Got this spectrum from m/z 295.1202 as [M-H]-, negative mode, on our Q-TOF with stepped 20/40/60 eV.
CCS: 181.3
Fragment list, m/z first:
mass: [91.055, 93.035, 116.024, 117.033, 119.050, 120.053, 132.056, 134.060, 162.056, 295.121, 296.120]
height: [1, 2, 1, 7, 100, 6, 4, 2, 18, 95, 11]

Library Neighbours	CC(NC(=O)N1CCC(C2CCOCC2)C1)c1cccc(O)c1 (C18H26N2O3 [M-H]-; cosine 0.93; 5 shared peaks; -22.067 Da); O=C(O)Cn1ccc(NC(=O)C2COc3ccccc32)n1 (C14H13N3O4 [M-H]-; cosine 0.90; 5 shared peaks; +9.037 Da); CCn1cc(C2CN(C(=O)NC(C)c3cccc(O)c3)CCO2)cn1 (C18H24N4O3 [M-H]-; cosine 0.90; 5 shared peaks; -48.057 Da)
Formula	C16H16N4O2
Fragments	162.056 C9H8NO2-; 132.056 C7H6N3-; 119.050 C8H7O-; 117.033 C8H5O-
Smiles	CC(NC(=O)c1ccnc2c1ncn2C)c1cccc(O)c1
